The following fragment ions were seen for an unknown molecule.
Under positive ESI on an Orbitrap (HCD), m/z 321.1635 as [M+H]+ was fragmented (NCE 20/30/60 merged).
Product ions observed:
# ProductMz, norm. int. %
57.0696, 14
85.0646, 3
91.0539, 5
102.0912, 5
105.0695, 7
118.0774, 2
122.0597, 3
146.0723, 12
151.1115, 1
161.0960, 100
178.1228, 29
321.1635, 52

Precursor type [M+H]+; M(neutral) = 321.1635 - 1.0073 = 320.1562 Da.
Of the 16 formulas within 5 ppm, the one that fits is C17H24N2O2S (+1.2 ppm, RDBE 7).
Interpreting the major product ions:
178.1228 C11H16NO+, loss of C6H9NOS
161.0960 C11H13O+, loss of C6H12N2OS
146.0723 C10H10O+, loss of C7H15N2OS
102.0912 C5H12NO+, loss of C12H13NOS
57.0696 C4H9+, loss of C13H16N2O2S; butyl cation
Proposed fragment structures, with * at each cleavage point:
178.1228 *NC(=O)c1ccc(C(C)(C)C)cc1
161.0960 *C(=O)c1ccc(C(C)(C)C)cc1
102.0912 *NCC1CCCO1
57.0696 *C(C)(C)C
Output: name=4-tert-butyl-N-{[(tetrahydro-2-furanylmethyl)amino]carbonothioyl}benzamide; formula=C17H24N2O2S; smiles=CC(C)(C)c1ccc(C(=O)NC(=S)NCC2CCCO2)cc1
